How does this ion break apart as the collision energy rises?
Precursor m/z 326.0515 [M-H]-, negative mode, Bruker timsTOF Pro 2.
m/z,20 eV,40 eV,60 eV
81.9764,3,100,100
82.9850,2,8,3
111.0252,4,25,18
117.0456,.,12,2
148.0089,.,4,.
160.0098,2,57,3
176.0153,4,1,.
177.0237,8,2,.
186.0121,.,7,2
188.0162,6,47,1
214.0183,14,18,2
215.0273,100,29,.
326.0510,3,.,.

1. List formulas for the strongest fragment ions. 214.0183 C9H4N5S-, 111.0252 C6H4FO-
2. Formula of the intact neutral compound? C15H10FN5OS
3. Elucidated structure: n1ccc(-c2nnc3sc(COc4ccc(F)cc4)nn23)cc1
